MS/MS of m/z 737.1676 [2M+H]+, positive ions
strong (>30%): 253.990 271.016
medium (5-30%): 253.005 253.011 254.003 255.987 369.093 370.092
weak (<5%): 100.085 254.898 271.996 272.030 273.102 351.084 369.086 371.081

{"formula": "C16H18Cl2N4O2", "rdbe": "9", "groups": "amide; benzene ring; aryl chloride", "name": "1-(2,6-dichlorophenyl)-N-(3-ethyloxolan-3-yl)-5-methyl-1H-1,2,4-triazole-3-carboxamide", "smiles": "CCC1(NC(=O)c2nc(C)n(-c3c(Cl)cccc3Cl)n2)CCOC1", "instrument": "Bruker timsTOF Pro 2", "collision_energy": "60 eV", "ccs": "259.0"}
